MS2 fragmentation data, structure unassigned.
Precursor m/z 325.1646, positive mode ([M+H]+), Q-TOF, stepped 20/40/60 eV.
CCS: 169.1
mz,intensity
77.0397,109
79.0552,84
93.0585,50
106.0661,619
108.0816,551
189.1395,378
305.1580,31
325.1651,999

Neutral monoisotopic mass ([M+H]+): 325.1646 - 1.0073 = 324.1573 Da
Mass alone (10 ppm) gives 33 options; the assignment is C16H19F3N4, error +3.5 ppm, RDBE 8.
Assigned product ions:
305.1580 C16H19F2N4+, loss of hydrogen fluoride (FH)
189.1395 C12H17N2+, loss of C4H3F3N2
108.0816 C7H10N+, loss of C9H10F3N3
106.0661 C7H8N+, loss of C9H12F3N3
79.0552 C6H7+, loss of C10H13F3N4
77.0397 C6H5+, loss of C10H15F3N4
Hit: 3-methyl-5-({3-[3-(trifluoromethyl)-1H-pyrazol-1-yl]piperidin-1-yl}methyl)pyridine, C16H19F3N4, c1(C)cncc(CN2CCCC(n3ccc(C(F)(F)F)n3)C2)c1
